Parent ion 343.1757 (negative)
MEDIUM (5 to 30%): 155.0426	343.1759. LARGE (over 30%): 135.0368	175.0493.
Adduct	[M-H]-
Formula	C16H23F3N4O
Smiles	N1(C)CCCCC(CNC(=O)Nc2cnc(C(F)(F)F)c(C)c2)C1
Instrument	Bruker timsTOF Pro 2
Collision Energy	stepped 20/40/60 eV
Ccs	186.8
